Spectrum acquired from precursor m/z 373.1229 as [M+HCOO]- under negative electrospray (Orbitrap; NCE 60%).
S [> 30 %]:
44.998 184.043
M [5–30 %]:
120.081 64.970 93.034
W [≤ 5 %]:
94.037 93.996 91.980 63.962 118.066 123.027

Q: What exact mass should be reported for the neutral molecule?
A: 328.1245
Q: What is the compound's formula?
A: C18H20N2O2S
Q: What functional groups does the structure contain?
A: sulfonamide; benzene ring; indole
Q: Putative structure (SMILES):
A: Cc1ccc(S(=O)(=O)N(C)CCc2c[nH]c3ccccc23)cc1
